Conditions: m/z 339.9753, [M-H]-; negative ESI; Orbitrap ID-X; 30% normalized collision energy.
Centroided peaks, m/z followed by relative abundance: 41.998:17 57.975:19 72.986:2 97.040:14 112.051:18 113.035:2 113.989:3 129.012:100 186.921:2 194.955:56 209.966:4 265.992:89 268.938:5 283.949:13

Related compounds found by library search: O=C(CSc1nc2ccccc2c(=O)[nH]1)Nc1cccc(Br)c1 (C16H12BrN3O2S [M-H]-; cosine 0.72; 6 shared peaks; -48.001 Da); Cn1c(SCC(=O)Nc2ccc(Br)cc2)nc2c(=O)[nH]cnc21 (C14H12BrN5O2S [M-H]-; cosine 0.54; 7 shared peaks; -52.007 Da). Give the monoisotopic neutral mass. 340.9834. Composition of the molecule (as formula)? C12H12BrN3O2S. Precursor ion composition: C12H11BrN3O2S-. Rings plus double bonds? 8. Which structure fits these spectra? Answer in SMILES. CCc1nnc(SCC(=O)Nc2cccc(Br)c2)o1.
